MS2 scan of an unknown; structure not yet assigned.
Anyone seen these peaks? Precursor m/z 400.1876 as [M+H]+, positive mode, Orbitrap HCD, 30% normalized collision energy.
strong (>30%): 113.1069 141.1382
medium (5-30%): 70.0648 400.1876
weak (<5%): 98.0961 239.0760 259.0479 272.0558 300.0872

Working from [M+H]+: M = 400.1876 - 1.0073 = 399.1803 Da.
There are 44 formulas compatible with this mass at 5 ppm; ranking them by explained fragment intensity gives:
C22H29N3S2 +0.1 ppm, 100%
C14H25N9O3S +0.5 ppm, 100%
C22H21N7O -1.1 ppm, 98%
Tie-break: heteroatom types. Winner C22H29N3S2 (+0.1 ppm, RDBE 10); runner-up C14H25N9O3S needs more element kinds.
Main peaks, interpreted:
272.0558 C15H14NS2+, loss of C7H16N2
239.0760 C15H13NS+, loss of C7H17N2S
141.1382 C8H17N2+, loss of C14H13NS2
113.1069 C6H13N2+, loss of C16H17NS2
70.0648 C4H8N+, loss of C18H22N2S2
Structural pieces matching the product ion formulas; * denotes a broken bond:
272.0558 *CN1c2ccccc2Sc2ccc(SCC)cc21
239.0760 *CCCN1c2ccccc2Sc2ccc(*)cc21
141.1382 *CCCN1CCN(C)CC1
113.1069 *CN1CCN(C)CC1
Identified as thiethylperazine (C22H29N3S2); SMILES: CCSc1ccc2c(c1)N(CCCN1CCN(C)CC1)c1ccccc1S2
